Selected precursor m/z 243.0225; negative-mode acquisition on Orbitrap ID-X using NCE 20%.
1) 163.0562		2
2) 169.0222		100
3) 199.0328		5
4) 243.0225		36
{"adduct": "[M-H]-", "formula": "C11H10ClFO3", "groups": "carboxylic acid; benzene ring; aryl fluoride; aryl chloride", "smiles": "O=C(O)C1CCOC1c1ccc(Cl)c(F)c1"}
